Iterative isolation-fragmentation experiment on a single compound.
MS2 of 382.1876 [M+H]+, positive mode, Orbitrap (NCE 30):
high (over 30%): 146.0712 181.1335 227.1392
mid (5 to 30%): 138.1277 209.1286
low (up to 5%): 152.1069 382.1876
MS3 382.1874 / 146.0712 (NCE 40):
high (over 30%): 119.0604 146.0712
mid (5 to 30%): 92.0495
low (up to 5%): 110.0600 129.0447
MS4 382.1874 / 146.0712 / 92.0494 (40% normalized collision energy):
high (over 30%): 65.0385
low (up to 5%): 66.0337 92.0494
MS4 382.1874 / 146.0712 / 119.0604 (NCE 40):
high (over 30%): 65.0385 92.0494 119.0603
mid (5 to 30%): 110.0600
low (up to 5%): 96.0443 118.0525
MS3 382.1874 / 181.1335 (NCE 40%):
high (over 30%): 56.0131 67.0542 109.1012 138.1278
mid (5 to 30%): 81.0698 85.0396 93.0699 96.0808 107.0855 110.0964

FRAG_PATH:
C20H24N5O3+, minus C12H16N2O3 gives C8H8N3+, minus C2H2N2 gives C6H6N+
C20H24N5O3+, minus C12H16N2O3 gives C8H8N3+, minus CHN gives C7H7N2+
C20H24N5O3+, minus C10H7N3O2 gives C10H17N2O+
1. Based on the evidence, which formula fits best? C20H23N5O3
2. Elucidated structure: CC1CC(C)CC2(C1)NC(=O)N(CC(=O)Nc1ccc3nccnc3c1)C2=O
